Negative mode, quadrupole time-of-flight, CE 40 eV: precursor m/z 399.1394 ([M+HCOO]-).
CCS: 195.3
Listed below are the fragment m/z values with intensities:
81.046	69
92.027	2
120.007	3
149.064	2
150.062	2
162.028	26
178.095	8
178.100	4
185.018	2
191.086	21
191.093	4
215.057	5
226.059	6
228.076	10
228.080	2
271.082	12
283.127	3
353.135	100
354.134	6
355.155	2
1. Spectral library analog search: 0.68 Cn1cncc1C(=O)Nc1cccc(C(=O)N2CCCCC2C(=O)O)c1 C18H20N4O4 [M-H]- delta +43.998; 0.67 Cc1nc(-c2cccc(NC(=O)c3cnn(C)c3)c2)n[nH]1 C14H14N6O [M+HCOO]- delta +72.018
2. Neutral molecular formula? C15H17F3N6O
3. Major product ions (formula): 353.135 C15H16F3N6O-; 271.082 C11H10F3N4O-; 228.076 C10H9F3N3-; 162.028 C5H3F3N3-; 81.046 C4H5N2-
4. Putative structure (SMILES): Cn1cc(C(=O)NC2CCN(c3nccc(C(F)(F)F)n3)CC2)cn1
